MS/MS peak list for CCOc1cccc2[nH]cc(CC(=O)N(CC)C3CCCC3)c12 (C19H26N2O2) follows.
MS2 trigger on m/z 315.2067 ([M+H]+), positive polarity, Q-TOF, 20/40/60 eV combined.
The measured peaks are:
[
91.055	2
103.055	5
114.129	42 <C7H16N+>
117.058	3 <C8H7N+>
118.066	6 <C8H8N+>
129.070	3
130.066	23 <C9H8N+>
131.074	24 <C9H9N+>
140.108	2 <C8H14NO+>
145.053	5 <C9H7NO+>
146.061	25 <C9H8NO+>
146.098	31 <C10H12N+>
156.082	2 <C11H10N+>
159.069	6 <C10H9NO+>
174.092	99 <C11H12NO+>
247.145	12 <C14H19N2O2+>
315.208	100 <C19H27N2O2+>
]
CCS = 176.3
